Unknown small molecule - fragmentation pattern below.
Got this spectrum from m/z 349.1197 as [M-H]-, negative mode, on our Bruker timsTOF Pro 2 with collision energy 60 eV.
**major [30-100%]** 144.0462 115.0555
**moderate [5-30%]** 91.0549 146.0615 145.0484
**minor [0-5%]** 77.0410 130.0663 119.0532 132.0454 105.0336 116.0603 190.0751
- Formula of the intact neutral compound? C20H18N2O4
- Predicted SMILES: O=C(CN1Cc2ccccc2C1=O)NC1CC(C(=O)O)c2ccccc21
- Name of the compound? 3-[2-(1-oxo-2,3-dihydro-1H-isoindol-2-yl)acetamido]-2,3-dihydro-1H-indene-1-carboxylic acid
